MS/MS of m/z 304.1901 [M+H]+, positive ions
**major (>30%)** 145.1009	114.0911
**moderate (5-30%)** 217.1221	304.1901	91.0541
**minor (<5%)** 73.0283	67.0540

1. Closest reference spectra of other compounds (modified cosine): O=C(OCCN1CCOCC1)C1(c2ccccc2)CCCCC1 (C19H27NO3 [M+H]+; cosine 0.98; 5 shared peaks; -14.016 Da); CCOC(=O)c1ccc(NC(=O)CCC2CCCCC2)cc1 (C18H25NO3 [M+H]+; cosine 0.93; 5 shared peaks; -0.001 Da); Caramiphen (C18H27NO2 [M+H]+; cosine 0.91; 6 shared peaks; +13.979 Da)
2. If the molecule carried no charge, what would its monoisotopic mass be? 303.1834
3. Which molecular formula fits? C18H25NO3
4. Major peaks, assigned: 217.1221 C14H17O2+, 145.1009 C11H13+, 114.0911 C6H12NO+
5. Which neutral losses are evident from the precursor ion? C4H9NO (morpholine) to 217.1221
6. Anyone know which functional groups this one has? ester; tertiary amine; benzene ring; morpholine
7. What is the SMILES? O=C(OCCN1CCOCC1)C1(c2ccccc2)CCCC1
8. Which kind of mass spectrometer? Orbitrap ID-X
9. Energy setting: NCE 30
